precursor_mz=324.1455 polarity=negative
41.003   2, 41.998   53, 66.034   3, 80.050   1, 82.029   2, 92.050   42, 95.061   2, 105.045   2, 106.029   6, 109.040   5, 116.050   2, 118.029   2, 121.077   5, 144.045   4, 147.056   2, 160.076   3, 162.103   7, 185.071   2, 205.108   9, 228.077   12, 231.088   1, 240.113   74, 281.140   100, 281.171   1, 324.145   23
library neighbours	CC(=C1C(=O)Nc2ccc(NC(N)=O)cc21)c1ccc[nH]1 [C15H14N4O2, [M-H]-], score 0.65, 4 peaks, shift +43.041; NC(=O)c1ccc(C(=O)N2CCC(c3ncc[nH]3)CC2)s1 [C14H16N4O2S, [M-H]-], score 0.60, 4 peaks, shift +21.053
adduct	[M-H]-
candidate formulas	C16H23NO6 (+0.7 ppm), C14H23ClF3N3 (-1.5 ppm), C13H24FNO7 (-2.8 ppm), C17H19N5O2 (-3.4 ppm), C15H18F3N5 (+4.1 ppm); 16 CHNOPSFCl formulas within 5 ppm
formula	C17H19N5O2
fragments	281.140 C16H17N4O-, 92.050 C6H6N-, 41.998 CNO-
diagnostic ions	41.998 = cyanate
groups	amide; urea; benzene ring; pyrazole
name	4-(1,3-dimethyl-1H-pyrazol-4-yl)-6-methyl-2-oxo-N-phenyl-1,2,3,4-tetrahydro-5-pyrimidinecarboxamide
smiles	CC1=C(C(=O)Nc2ccccc2)C(c2cn(C)nc2C)NC(=O)N1
instrument	Orbitrap ID-X
collision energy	stepped or merged NCE 20/30/60
